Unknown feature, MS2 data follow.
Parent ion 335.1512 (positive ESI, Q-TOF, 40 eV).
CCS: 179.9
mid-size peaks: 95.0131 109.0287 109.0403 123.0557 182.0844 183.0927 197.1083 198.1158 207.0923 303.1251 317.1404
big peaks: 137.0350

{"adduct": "[M+H]+", "neutral_mass": "334.1430", "precursor_ion": "C19H19N4O2+", "formula": "C19H18N4O2", "groups": "amide, aniline nitrogen, benzene ring", "name": "1-methyl-N-{2-[methyl(phenyl)amino]phenyl}-6-oxo-1,6-dihydropyridazine-3-carboxamide", "smiles": "CN(c1ccccc1)c1ccccc1NC(=O)c1ccc(=O)n(C)n1"}
